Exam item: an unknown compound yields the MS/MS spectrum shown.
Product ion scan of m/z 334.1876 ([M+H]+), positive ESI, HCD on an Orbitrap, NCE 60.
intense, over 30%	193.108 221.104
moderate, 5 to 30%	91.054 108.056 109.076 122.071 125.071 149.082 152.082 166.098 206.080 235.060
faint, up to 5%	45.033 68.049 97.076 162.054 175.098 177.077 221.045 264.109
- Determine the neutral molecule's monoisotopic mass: 333.1801
- Ion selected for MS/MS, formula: C16H24N5O3+
- Assign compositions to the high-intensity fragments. 264.109 C11H14N5O3+
- Determine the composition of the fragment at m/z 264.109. C11H14N5O3+
- Anyone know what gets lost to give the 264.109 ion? C5H10
- Which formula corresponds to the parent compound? C16H23N5O3
- double_bond_equivalents: 8
- Annotated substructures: alcohol; imidazole; pyrimidine
- Annotation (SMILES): Cc1cn2c3c(=O)n(CCC(C)C)c(=O)n(C)c3nc2n1CCO
